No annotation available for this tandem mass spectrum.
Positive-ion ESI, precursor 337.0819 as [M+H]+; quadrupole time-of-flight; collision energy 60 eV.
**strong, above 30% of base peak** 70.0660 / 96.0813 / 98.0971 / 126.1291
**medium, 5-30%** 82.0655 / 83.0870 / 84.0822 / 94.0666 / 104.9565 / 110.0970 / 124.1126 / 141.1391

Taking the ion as [M+H]+, the neutral mass is 337.0819 - 1.0073 = 336.0746 Da.
Within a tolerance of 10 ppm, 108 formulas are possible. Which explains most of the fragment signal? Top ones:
C8H16ClF3N6OS -0.2 ppm, 100%
C9H22FN2O4PS2 +1.1 ppm, 100%
C10H20Cl2F2N4S -2.2 ppm, 98%
C13H21ClN2O2S2 +3.9 ppm, 100%
NOTE: C13H21ClN2O2S2 and C8H16ClF3N6OS tie on coverage -> reporting C13H21ClN2O2S2 (+3.9 ppm, RDBE 4)
How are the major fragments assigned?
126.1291 C8H16N+, loss of C5H6ClNO2S2
124.1126 C8H14N+, loss of C5H8ClNO2S2
110.0970 C7H12N+, loss of C6H10ClNO2S2
98.0971 C6H12N+, loss of C7H10ClNO2S2
96.0813 C6H10N+, loss of C7H12ClNO2S2
82.0655 C5H8N+, loss of C8H14ClNO2S2
70.0660 C4H8N+, loss of C9H14ClNO2S2
For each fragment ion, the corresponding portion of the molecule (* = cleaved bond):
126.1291 *C(C)C1CCN(C)CC1
124.1126 *C(C)C1CCN(C)CC1
98.0971 *C1CCN(C)CC1
96.0813 *C1CCN(C)CC1
Assigned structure c1cc(Cl)sc1S(=O)(=O)N(C)C(C)C1CCN(C)CC1; molecular formula C13H21ClN2O2S2.
